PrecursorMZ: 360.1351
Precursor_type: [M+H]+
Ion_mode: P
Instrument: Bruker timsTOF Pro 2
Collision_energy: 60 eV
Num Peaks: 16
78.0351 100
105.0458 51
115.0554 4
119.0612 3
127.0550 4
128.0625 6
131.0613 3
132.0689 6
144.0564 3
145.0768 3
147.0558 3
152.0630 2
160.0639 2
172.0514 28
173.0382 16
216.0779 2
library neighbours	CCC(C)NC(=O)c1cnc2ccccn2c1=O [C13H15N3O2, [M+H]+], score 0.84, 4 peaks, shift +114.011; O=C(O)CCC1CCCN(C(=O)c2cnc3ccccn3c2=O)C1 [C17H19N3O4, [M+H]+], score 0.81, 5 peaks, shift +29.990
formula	C21H17N3O3
fragments	172.0514 C9H6N3O+, 147.0558 C8H7N2O+, 131.0613 C8H7N2+, 128.0625 C10H8+, 127.0550 C10H7+, 115.0554 C9H7+
rdbe	15
smiles	O=C(NCCOc1ccc2ccccc2c1)c1cnc2ccccn2c1=O
